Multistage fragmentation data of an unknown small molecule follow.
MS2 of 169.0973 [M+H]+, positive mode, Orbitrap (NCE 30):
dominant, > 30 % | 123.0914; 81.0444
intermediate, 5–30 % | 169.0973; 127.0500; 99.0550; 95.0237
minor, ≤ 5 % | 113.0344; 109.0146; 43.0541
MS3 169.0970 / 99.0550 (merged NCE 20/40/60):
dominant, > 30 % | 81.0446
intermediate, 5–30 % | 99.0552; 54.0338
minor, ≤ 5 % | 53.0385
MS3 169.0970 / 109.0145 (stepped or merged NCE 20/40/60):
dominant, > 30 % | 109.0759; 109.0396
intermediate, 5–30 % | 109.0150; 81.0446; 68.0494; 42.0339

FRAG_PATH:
C8H13N2O2+, minus C4H6O gives C4H7N2O+
FORMULA: C8H12N2O2
SMILES: c1(CC(=O)O)ccn(C(C)C)n1
